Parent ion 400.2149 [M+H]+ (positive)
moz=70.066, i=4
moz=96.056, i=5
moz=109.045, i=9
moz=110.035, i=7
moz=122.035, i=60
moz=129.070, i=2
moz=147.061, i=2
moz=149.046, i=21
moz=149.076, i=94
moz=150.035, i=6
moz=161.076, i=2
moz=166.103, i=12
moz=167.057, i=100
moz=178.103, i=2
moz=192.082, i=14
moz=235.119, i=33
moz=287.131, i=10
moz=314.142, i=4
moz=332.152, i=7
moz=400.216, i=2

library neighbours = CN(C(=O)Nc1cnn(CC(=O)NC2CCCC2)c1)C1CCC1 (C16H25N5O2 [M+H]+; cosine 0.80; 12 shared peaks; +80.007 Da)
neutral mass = 399.2071
candidate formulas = C21H26FN5O2 (+1.4 ppm), C13H30FN7O4S (+3.1 ppm), C21H35ClNO2P (-4.4 ppm), C12H30ClN9O4 (-8.3 ppm), C15H31F2N5O3S (-9.9 ppm); 60 CHNOPSFCl formulas within 10 ppm
formula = C21H26FN5O2
smiles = O=C(Cn1cc(NC(=O)N2CCCC2c2ccc(F)cc2)cn1)NC1CCCC1
instrument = Bruker timsTOF Pro 2
collision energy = 40 eV
ccs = 208.5
